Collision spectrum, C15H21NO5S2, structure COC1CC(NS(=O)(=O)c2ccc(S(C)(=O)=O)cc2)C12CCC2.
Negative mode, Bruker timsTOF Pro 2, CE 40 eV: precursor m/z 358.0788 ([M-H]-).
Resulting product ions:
139.9932 (110), 154.0094 (386), 155.0163 (999), 165.9963 (129), 169.0330 (175), 171.0121 (765), 196.0073 (203), 218.9794 (331)
CCS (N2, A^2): 196.8
